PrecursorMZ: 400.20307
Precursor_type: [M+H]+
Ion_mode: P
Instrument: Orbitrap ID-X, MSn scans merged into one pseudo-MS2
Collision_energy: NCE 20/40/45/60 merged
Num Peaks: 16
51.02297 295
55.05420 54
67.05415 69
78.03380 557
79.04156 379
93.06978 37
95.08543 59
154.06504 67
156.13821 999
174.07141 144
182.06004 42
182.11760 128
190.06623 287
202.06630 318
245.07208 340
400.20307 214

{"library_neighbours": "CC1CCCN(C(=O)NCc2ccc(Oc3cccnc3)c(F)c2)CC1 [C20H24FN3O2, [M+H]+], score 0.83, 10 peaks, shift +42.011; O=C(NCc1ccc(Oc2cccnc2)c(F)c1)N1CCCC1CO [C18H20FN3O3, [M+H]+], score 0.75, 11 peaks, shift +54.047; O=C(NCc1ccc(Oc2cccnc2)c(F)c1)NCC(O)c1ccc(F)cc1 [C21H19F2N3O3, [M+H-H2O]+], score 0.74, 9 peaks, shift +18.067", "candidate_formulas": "C22H26FN3O3 (-0.1 ppm), C16H34ClN3O4S (-0.2 ppm), C21H31ClFNO3 (-4.6 ppm), C20H26ClN7 (+4.9 ppm), C15H31F2N5OS2 (+5.0 ppm); 40 CHNOPSFCl formulas within 5 ppm", "formula": "C22H26FN3O3", "fragments": "245.07208 C13H10FN2O2+, 202.06630 C12H9FNO+, 156.13821 C9H18NO+, 79.04156 C5H5N+, 78.03380 C5H4N+", "smiles": "O=C(NCc1ccc(Oc2cccnc2)c(F)c1)N1CCC(C2CCOCC2)C1"}
